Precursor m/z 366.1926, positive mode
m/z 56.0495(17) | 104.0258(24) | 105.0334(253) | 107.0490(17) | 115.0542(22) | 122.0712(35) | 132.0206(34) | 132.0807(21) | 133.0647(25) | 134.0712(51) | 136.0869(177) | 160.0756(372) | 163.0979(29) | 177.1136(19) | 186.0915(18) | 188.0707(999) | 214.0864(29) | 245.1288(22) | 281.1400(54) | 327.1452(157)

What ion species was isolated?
[M+H]+
Give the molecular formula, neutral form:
C20H23N5O2
Which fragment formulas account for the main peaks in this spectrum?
188.0707 C11H10NO2+; 160.0756 C10H10NO+; 105.0334 C7H5O+
Give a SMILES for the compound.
O=C(NC1CC1)c1ccc(C(=O)N2CCCN(c3cccnn3)CC2)cc1
Putative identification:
N-cyclopropyl-4-[4-(pyridazin-3-yl)-1,4-diazepane-1-carbonyl]benzamide
Instrument:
Orbitrap ID-X
Which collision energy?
NCE 45%
